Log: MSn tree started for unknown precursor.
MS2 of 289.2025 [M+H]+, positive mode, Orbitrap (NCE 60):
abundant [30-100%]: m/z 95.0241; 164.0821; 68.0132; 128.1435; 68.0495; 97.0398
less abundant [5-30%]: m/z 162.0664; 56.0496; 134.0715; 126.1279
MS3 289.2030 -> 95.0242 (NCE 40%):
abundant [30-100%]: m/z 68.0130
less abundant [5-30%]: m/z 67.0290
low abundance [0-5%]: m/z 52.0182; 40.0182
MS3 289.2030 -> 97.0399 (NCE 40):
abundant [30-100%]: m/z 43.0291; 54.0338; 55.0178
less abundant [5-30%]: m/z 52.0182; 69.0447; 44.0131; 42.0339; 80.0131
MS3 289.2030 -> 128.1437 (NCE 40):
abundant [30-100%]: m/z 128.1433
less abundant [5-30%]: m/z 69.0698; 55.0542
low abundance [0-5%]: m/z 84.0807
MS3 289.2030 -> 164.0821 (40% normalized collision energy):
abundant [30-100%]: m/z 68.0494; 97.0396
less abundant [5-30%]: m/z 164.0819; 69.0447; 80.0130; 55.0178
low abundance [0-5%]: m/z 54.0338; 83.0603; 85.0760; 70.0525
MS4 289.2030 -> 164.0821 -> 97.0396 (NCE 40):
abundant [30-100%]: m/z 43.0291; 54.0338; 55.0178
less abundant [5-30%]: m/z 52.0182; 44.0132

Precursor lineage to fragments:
C16H25N4O+ -(C8H7N3O)-> C8H18N+
C16H25N4O+ -(C8H15N)-> C8H10N3O+
FORMULA: C16H24N4O
SMILES: C1CC1c1ncc(C(=O)N2CCC(C)(CC)CC2)c(N)n1
